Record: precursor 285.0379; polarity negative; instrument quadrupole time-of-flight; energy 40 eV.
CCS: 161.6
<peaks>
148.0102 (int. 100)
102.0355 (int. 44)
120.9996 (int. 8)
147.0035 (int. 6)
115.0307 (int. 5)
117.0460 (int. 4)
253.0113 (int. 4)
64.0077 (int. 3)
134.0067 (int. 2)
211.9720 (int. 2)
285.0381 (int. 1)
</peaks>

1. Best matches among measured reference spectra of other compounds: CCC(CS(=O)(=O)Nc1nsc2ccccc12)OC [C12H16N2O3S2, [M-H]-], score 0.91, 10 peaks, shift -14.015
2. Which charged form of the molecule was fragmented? [M-H]-
3. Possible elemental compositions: C9H8F2N6OS (+1.2 ppm), C11H14N2O3S2 (+2.1 ppm), C10H16ClFO4S (+3.5 ppm), C14H10F4S (+4.3 ppm), C10H17Cl2FN2S (-7.6 ppm); 53 CHNOPSFCl formulas within 10 ppm
4. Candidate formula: C11H14N2O3S2
5. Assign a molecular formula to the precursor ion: C11H13N2O3S2-
6. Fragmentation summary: 253.0113 C10H9N2O2S2-; 148.0102 C7H4N2S-; 147.0035 C7H3N2S-
7. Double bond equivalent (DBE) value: 6
8. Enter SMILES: COC(C)CS(=O)(=O)Nc1nsc2ccccc12
9. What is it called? N-(1,2-benzothiazol-3-yl)-2-methoxypropane-1-sulfonamide
